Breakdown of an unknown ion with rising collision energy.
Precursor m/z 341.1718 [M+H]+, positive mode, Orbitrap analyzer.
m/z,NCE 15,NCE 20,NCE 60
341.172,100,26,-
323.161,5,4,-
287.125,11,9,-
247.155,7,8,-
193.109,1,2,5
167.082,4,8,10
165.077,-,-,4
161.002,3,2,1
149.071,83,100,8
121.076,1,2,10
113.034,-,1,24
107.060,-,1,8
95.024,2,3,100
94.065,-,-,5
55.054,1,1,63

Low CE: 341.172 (C17H21N6O2+) most intense. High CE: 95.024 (C4H3N2O+) most intense.
Formula	C17H20N6O2
Smiles	c1(C)cc2[nH]nc(NC(=O)c3ccnn3C3CCC3)c2c(=O)n1CC
